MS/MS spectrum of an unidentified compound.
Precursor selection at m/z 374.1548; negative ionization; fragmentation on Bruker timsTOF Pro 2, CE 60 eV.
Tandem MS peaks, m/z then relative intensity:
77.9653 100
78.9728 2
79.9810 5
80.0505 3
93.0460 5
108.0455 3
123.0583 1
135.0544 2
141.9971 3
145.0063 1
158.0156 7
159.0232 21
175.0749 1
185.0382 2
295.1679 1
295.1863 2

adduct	[M-H]-
formula	C19H25N3O3S
groups	amide, sulfonamide, benzene ring, piperidine
smiles	Cn1cc(S(N)(=O)=O)cc1C(=O)N1CCC(CCc2ccccc2)CC1
name	1-methyl-5-[4-(2-phenylethyl)piperidine-1-carbonyl]-1H-pyrrole-3-sulfonamide
